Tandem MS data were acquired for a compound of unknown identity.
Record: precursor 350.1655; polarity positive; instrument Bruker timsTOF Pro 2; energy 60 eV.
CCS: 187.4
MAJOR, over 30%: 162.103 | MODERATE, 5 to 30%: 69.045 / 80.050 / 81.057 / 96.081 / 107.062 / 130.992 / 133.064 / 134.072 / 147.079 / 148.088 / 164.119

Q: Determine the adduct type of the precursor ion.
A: [M+H]+
Q: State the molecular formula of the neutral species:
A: C16H23N5O2S
Q: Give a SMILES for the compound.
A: CCc1cc(C2CC2)nc(NS(=O)(=O)c2cn(CC(C)C)cn2)n1
